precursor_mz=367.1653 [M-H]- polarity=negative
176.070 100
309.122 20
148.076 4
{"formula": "C21H24N2O4", "class": "Ethers", "groups": "amide; benzene ring", "smiles": "CC1(C)OC(C(=O)NCc2ccccc2)C(C(=O)NCc2ccccc2)O1", "instrument": "Orbitrap ID-X", "collision_energy": "NCE 20%"}
